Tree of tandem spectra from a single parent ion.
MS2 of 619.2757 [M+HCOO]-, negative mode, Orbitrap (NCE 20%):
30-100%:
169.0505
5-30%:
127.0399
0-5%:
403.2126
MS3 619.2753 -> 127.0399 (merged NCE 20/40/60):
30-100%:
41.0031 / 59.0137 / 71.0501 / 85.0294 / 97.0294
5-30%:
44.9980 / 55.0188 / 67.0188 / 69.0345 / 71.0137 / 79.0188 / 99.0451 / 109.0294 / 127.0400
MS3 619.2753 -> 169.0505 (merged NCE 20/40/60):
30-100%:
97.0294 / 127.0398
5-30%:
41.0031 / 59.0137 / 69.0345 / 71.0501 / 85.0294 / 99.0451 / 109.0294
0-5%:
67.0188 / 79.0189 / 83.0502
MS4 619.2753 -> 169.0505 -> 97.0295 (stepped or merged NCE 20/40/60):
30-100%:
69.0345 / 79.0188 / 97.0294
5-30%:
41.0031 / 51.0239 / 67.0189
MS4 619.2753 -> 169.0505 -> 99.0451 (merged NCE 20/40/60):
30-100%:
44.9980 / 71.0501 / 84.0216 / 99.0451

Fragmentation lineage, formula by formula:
C32H43O12- -(C26H36O9)-> C6H7O3-
C32H43O12- -(C24H34O8)-> C8H9O4- -(C3H4O2)-> C5H5O2-
C32H43O12- -(C24H34O8)-> C8H9O4- -(C3H2O2)-> C5H7O2-
Which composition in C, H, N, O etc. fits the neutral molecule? C31H42O10. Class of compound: Steroid lactones. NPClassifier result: Terpenoids; Steroids; Cardenolides. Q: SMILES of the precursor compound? CC(=O)OC1CC(C)OC2OC3CC4CCC5C(CCC6(C)C(C7=CC(=O)OC7)CCC56O)C4(C=O)CC3OC12O. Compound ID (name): Asclepin. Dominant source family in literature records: Apocynaceae.
